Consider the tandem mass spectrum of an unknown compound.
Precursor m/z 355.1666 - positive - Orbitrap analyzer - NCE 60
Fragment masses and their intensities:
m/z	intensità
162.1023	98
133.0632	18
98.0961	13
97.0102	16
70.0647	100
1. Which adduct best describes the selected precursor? [M+Na]+
2. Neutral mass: 332.1770
3. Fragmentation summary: 98.0961 C6H12N+, 70.0647 C4H8N+
4. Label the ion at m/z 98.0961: C6H12N+
5. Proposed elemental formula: C15H28N2O4S
6. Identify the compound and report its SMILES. CN(CC1CCN(C(=O)OC(C)(C)C)CC1)S(=O)(=O)C1CC1
